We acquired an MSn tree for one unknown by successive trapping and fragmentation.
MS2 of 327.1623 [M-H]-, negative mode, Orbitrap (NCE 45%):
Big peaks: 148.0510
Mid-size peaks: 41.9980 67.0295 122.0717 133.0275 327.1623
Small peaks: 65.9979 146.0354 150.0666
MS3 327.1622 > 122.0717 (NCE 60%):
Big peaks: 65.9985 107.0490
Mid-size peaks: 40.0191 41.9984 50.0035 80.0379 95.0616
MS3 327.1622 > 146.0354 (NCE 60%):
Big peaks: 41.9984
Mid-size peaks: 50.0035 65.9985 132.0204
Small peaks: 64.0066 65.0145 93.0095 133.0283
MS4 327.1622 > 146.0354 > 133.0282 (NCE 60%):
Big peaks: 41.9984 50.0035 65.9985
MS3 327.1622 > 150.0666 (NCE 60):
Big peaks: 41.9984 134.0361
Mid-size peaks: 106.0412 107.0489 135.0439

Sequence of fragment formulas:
C18H20FN4O- -(C12H12FNO)-> C6H8N3-
C18H20FN4O- -(C11H16FN)-> C7H4N3O- -(CH)-> C6H3N3O-
C18H20FN4O- -(C11H12FN)-> C7H8N3O-
Formula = C18H21FN4O
Smiles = CCc1ncc(NC(=O)N2CCC(Cc3ccc(F)cc3)C2)cn1
